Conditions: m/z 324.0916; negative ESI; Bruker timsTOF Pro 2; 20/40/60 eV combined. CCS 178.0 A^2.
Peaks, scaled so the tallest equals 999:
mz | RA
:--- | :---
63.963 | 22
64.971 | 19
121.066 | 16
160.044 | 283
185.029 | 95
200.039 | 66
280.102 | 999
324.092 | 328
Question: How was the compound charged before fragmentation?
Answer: [M-H]-
Question: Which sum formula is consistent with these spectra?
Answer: C15H19NO5S
Question: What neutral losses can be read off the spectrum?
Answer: CO2 (carbon dioxide) to 280.102
Question: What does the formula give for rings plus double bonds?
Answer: 7
Question: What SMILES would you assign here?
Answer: O=S(=O)(c1cc(COC)cc(C(=O)O)c1)N1CC=C(C)CC1
